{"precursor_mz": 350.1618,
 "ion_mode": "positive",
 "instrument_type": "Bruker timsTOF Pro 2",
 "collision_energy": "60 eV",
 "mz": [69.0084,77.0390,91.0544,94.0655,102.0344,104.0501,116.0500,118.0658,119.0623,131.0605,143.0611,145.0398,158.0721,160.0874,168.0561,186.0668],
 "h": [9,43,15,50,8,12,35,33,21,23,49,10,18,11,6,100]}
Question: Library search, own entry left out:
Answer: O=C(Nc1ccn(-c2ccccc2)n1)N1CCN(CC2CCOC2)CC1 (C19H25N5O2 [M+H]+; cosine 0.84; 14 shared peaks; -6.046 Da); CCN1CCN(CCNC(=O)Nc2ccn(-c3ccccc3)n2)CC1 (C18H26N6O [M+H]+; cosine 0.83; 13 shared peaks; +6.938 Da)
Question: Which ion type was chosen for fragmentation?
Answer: [M+H]+
Question: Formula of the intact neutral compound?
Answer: C19H19N5O2
Question: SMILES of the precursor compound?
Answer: O=C(CCNC(=O)Nc1ccn(-c2ccccc2)n1)Nc1ccccc1
